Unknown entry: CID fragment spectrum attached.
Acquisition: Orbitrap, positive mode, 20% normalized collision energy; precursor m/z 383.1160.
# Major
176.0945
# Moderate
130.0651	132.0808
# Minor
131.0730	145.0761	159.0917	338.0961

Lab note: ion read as [M+H]+, so M = 383.1160 - 1.0073 = 382.1087 Da.
Candidates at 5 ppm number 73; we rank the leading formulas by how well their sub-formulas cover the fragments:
C16H22ClF3N2OS -1.6 ppm, 100%
C17H20FN2O5P -1.7 ppm, 100%
C18H20ClFN2O4 -2.2 ppm, 100%
C19H18N4O3S -3.2 ppm, 100%
C16H16F2N4O5 -0.4 ppm, 97%
Tie-break: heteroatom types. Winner C19H18N4O3S (-3.2 ppm, RDBE 13); runner-up C17H20FN2O5P needs more element kinds.
Going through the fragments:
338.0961 C18H16N3O2S+, loss of formamide (or NH3 + CO) (CH3NO)
176.0945 C10H12N2O+, loss of C9H7N2O2S
159.0917 C10H11N2+, loss of C9H8N2O3S
132.0808 C9H10N+, loss of C10H9N3O3S
130.0651 C9H8N+, loss of C10H11N3O3S
These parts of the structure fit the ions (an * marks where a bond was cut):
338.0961 *C1CCN(S(=O)(=O)c2cnn(-c3ccccc3)c2)c2ccccc21
176.0945 *N1CCC(C(N)=O)c2ccccc21
132.0808 *C1CCN(*)c2ccccc21
130.0651 *C1CCN(*)c2ccccc21
Spectrum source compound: NC(=O)C1CCN(S(=O)(=O)c2cnn(-c3ccccc3)c2)c2ccccc21, C19H18N4O3S.
